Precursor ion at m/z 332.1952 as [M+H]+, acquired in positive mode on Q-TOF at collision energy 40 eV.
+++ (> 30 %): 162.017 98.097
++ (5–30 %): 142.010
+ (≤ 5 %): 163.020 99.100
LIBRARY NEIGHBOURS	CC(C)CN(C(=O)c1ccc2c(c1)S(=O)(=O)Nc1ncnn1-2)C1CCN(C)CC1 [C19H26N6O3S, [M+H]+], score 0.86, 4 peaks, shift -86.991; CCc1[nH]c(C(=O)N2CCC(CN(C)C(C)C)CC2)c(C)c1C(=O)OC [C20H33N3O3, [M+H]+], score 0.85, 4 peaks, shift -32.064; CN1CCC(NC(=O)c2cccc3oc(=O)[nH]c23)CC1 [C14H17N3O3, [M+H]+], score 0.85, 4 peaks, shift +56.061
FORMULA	C16H24F3N3O
PRECURSOR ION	C16H25F3N3O+
FRAGMENTS	162.017 C6H3F3NO+, 142.010 C6H2F2NO+, 98.097 C6H12N+
SMILES	CC(C)N(C)CC1CCN(C(=O)c2c[nH]c(C(F)(F)F)c2)CC1
